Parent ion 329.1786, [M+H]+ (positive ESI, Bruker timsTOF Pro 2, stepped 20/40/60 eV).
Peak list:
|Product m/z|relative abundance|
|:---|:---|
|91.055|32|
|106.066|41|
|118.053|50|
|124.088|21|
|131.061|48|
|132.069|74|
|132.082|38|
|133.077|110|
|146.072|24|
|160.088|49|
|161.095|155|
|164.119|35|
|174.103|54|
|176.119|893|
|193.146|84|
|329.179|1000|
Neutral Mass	328.1699
Precursor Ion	C18H22FN4O+
Fragments	132.069 C8H8N2+, 131.061 C8H7N2+, 118.053 C7H6N2+
Formula	C18H21FN4O
Rdbe	10
Groups	amide, benzene ring, pyrrolidine, aryl fluoride
Name	1-{2-[6-(dimethylamino)pyridazin-3-yl]pyrrolidin-1-yl}-2-(2-fluorophenyl)ethan-1-one
Smiles	CN(C)c1ccc(C2CCCN2C(=O)Cc2ccccc2F)nn1
